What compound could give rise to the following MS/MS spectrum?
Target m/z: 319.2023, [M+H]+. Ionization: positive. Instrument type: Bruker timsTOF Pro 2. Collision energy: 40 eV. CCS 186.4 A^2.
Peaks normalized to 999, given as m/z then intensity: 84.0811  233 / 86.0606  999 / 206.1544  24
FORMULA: C18H26N2O3
SMILES: Cc1cccc(C)c1OC1CCN(C(=O)C2COCCN2)CC1
